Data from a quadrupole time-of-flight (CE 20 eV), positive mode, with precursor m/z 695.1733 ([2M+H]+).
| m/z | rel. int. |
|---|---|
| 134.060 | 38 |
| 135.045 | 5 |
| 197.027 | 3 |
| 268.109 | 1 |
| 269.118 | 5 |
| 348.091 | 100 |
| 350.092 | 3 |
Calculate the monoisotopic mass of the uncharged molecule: 347.0827. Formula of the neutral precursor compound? C17H17NO5S. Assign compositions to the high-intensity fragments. 348.091 C17H18NO5S+, 197.027 C9H9O3S+, 135.045 C8H7O2+, 134.060 C8H8NO+. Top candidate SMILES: O=C(O)c1cccc(CNS(=O)(=O)c2ccc3c(c2)CCCO3)c1. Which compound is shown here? 3-[(3,4-dihydro-2H-1-benzopyran-6-sulfonamido)methyl]benzoic acid.
